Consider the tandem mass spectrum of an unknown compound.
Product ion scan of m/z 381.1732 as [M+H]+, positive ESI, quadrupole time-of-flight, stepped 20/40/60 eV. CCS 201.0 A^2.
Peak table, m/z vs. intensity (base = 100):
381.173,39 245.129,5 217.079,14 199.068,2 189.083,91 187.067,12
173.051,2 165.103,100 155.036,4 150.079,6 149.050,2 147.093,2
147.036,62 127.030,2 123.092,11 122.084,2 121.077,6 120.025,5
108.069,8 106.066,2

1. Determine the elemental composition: C21H21FN4O2
2. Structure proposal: CC(=O)Nc1ccc(N(C)C(=O)C2CCN(c3ccc(C#N)cc3F)C2)cc1
